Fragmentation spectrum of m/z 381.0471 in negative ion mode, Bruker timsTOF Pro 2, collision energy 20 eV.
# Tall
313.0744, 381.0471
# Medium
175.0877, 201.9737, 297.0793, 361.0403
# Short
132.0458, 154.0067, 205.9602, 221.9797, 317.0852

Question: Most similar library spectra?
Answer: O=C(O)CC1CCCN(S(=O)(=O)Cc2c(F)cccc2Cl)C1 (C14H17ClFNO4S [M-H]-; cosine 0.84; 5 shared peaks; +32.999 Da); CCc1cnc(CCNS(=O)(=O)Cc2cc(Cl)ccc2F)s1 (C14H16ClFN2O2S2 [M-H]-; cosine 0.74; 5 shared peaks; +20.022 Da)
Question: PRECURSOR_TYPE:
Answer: [M-H]-
Question: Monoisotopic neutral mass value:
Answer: 382.0554
Question: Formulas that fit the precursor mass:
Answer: C20H12ClF5 (-1.0 ppm), C17H16ClFN2O3S (-2.7 ppm), C10H7F5N8O3 (-4.6 ppm); 203 CHNOPSFCl formulas within 10 ppm
Question: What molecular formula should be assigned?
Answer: C17H16ClFN2O3S
Question: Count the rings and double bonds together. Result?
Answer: 10
Question: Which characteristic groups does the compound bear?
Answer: lactam, sulfonamide, benzene ring, aryl fluoride, aryl chloride
Question: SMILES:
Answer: O=C1Cc2ccccc2N1CCNS(=O)(=O)Cc1cc(Cl)ccc1F
Question: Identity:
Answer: 1-(5-chloro-2-fluorophenyl)-N-[2-(2-oxo-2,3-dihydro-1H-indol-1-yl)ethyl]methanesulfonamide
